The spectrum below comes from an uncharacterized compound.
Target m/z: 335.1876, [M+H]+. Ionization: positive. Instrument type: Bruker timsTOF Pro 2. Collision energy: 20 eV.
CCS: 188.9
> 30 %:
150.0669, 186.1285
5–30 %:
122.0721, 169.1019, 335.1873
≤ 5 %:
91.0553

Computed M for [M+H]+: 335.1876 - 1.0073 = 334.1803
Mass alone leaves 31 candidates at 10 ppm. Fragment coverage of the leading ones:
C17H23FN4O2 -0.5 ppm, 98%
C12H24ClFN8 +2.0 ppm, 98%
C20H22N4O +2.9 ppm, 98%
C10H20F2N10O +4.1 ppm, 98%
C17H26N4OS -7.2 ppm, 98%
Equal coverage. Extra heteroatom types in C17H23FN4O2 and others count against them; C20H22N4O stands (+2.9 ppm, RDBE 12).
Peak-by-peak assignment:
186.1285 C13H16N+, loss of C7H7N3O
169.1019 C13H13+, loss of C7H10N4O
150.0669 C7H8N3O+, loss of C13H15N
122.0721 C6H8N3+, loss of C14H15NO
91.0553 C7H7+, loss of C13H16N4O
Substructure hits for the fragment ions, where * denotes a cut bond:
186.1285 *N1C2C=C(c3ccccc3)CC1CC2
169.1019 *C1C=C(c2ccccc2)CC(*)CC1
150.0669 *C(=O)NCc1ccnc(C)n1
122.0721 *NCc1ccnc(C)n1
We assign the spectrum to N-[(2-methylpyrimidin-4-yl)methyl]-3-phenyl-8-azabicyclo[3.2.1]oct-2-ene-8-carboxamide, formula C20H22N4O, SMILES Cc1nccc(CNC(=O)N2C3C=C(c4ccccc4)CC2CC3)n1.
